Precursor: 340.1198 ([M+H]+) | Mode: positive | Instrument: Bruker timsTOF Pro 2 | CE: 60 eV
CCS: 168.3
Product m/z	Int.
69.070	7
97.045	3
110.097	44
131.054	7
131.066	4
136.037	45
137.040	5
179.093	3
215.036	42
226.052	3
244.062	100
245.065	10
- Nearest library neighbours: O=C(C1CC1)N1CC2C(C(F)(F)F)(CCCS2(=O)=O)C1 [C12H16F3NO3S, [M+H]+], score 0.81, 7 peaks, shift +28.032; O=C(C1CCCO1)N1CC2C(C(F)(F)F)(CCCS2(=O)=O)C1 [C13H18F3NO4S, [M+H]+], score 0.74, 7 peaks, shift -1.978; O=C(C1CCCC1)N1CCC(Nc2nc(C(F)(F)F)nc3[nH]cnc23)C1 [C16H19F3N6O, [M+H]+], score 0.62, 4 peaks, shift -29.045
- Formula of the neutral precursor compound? C14H20F3NO3S
- Please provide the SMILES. O=C(C1CCCC1)N1CC2C(C(F)(F)F)(CCCS2(=O)=O)C1
